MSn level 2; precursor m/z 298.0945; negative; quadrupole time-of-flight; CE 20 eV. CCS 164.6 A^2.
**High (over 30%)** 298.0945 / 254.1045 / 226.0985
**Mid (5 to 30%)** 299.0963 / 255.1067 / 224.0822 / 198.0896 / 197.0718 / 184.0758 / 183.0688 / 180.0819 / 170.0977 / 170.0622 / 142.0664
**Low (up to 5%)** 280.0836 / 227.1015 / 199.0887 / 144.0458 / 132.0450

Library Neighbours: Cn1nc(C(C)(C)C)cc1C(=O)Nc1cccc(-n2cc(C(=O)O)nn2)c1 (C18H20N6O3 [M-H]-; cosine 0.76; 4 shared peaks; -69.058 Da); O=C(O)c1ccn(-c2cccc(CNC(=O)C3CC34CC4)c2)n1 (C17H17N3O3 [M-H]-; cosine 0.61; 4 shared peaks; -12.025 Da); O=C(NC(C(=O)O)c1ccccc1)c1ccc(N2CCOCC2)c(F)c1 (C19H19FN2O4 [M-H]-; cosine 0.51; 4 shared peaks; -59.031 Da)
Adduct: [M-H]-
Formula: C14H13N5O3
Smiles: O=C(O)CCC12CCC(=O)N1c1ccccc1-c1nnnn12
